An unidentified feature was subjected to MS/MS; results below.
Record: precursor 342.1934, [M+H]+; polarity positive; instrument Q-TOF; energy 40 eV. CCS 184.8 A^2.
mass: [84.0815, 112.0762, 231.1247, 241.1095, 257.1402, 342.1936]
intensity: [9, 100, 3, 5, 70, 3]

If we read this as [M+H]+, the neutral should be 342.1934 - 1.0073 = 341.1861 Da.
Within 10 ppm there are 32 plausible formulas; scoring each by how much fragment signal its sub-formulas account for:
C13H26F3N5S +0.1 ppm, 100%
C16H28N3O3P -2.1 ppm, 100%
C18H23N5O2 +2.8 ppm, 100%
C13H24ClN9 +5.3 ppm, 100%
C16H22F3N5 +9.9 ppm, 100%
No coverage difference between C18H23N5O2 and C13H24ClN9 was observed; formula = C18H23N5O2 (+2.8 ppm, RDBE 10).
Reading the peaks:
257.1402 C14H17N4O+, loss of C4H7NO
241.1095 C13H13N4O+, loss of C5H11NO
112.0762 C6H10NO+, loss of C12H14N4O
84.0815 C5H10N+, loss of C13H14N4O2
Bond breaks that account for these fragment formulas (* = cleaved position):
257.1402 *CCN(C)c1ccc(-c2nc(C)c(C)c(=O)[nH]2)cn1
241.1095 *CN(C)c1ccc(-c2nc(C)c(C)c(=O)[nH]2)cn1
112.0762 *CCN1CCCC1=O
What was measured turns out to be Cc1nc(-c2ccc(N(C)CCN3CCCC3=O)nc2)[nH]c(=O)c1C, i.e. C18H23N5O2.
